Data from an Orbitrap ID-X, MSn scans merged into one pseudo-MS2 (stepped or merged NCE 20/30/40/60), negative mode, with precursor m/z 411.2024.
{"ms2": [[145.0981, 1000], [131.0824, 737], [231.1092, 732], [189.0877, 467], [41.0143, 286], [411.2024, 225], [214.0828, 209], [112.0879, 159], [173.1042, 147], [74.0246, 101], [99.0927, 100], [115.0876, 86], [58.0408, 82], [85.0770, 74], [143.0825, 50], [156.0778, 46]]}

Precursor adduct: [M-H]-. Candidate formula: C22H28N4O4. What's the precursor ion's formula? C22H27N4O4-. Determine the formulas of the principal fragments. 231.1092 C8H15N4O4-, 145.0981 C6H13N2O2-, 41.0143 CHN2-. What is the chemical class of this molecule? Benzene and substituted derivatives / Diphenylmethanes. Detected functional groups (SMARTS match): carboxylic acid, amide, guanidine, benzene ring. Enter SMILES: NC(N)=NCCCC(NC(=O)COCC(c1ccccc1)c1ccccc1)C(=O)O.
